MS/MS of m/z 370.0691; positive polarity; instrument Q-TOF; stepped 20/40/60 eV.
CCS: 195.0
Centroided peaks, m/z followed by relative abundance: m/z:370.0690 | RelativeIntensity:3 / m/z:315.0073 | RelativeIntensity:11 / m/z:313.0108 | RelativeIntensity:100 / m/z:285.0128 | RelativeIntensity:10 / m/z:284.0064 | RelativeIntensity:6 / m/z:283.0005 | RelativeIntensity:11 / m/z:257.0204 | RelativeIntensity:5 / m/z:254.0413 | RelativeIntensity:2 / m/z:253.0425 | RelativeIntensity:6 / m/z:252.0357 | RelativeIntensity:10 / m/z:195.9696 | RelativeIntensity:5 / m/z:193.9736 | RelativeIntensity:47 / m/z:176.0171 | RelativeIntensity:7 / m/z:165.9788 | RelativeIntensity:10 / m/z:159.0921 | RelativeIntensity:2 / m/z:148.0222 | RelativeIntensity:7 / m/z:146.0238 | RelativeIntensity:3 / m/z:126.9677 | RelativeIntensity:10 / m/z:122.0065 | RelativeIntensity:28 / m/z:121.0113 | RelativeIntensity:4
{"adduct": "[M+H]+", "formula": "C18H15N3O2S2", "groups": "amide, benzene ring, thiophene, thiazole", "smiles": "O=C(NC1CC1)c1cccc(NC(=O)c2csc(-c3cccs3)n2)c1"}
